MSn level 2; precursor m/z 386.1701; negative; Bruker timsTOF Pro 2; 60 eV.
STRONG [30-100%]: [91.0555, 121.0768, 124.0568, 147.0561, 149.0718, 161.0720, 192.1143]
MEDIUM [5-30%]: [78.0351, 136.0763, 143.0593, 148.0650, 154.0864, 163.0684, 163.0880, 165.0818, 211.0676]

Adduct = [M-H]-
Formula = C18H24F3N3O3
Smiles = Cc1nn(CC(F)(F)F)c(C)c1C(C)C(=O)NC1CC2CC(C(=O)O)CC21
